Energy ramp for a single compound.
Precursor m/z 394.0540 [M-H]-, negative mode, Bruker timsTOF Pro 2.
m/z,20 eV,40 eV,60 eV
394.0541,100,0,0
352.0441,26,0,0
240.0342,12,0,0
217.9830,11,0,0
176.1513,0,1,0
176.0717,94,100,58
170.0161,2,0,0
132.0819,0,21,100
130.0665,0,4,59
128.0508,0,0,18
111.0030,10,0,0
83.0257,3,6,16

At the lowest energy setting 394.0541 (C16H16N3O5S2-) is the base peak; at the highest, 132.0819 (C9H10N-) is.
Which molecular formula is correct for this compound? C16H17N3O5S2. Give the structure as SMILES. CC(=O)Nc1nc(C)c(S(=O)(=O)N2CCCc3cc(C(=O)O)ccc32)s1.
